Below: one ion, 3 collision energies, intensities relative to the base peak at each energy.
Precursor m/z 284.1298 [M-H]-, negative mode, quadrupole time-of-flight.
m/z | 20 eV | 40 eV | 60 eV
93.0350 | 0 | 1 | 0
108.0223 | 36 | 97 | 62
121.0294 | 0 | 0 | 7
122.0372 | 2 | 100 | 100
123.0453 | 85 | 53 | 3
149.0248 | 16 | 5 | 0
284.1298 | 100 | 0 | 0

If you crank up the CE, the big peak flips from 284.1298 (C17H18NO3-) to 122.0372 (C7H6O2-).
1. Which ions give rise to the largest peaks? 149.0248 C8H5O3-, 123.0453 C7H7O2-, 122.0372 C7H6O2-, 108.0223 C6H4O2-
2. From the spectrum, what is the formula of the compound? C17H19NO3
3. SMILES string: O=C(COc1ccc(O)cc1)NCCCc1ccccc1
